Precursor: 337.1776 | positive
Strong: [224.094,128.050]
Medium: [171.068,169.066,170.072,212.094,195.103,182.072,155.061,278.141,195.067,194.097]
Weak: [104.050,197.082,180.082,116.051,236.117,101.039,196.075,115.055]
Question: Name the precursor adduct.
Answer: [M+H]+
Question: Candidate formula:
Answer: C18H20N6O
Question: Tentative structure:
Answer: CNC(=O)C1(C)CCN(c2cc(-c3ccccc3)nc3ncnn23)C1
Question: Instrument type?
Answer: Bruker timsTOF Pro 2
Question: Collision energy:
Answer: 60 eV
Question: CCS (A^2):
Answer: 184.4
